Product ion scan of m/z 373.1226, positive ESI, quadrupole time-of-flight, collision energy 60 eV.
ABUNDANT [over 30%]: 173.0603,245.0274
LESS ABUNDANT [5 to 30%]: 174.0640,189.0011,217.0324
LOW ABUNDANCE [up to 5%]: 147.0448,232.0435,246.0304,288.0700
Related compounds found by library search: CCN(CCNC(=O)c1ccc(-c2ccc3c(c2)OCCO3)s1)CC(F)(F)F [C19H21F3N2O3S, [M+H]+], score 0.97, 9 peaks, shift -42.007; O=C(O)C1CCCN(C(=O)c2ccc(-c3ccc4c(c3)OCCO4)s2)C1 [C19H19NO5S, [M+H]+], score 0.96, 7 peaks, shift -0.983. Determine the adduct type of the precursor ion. [M+H]+. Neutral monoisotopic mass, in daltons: 372.1144. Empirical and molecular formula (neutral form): C19H20N2O4S. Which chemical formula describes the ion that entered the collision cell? C19H21N2O4S+. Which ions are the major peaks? 245.0274 C13H9O3S+, 232.0435 C12H10NO2S+, 217.0324 C12H9O2S+, 189.0011 C10H5O2S+. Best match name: 4-[5-(2,3-dihydro-1,4-benzodioxin-6-yl)thiophene-2-carbonyl]-3,3-dimethylpiperazin-2-one. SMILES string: CC1(C)C(=O)NCCN1C(=O)c1ccc(-c2ccc3c(c2)OCCO3)s1.
